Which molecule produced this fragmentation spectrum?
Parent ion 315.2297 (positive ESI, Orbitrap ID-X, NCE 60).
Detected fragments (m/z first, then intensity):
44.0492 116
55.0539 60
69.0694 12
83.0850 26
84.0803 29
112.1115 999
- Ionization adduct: [M+H]+
- What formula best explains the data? C17H26N6
- Please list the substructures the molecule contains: tertiary amine; aniline nitrogen; piperidine; pyrrolidine; pyrimidine
- Best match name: 2-METHYL-1-{[5-METHYL-7-(PYRROLIDIN-1-YL)-[1,2,4]TRIAZOLO[1,5-A]PYRIMIDIN-2-YL]METHYL}PIPERIDINE
- Elucidated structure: Cc1cc(N2CCCC2)n2nc(CN3CCCCC3C)nc2n1
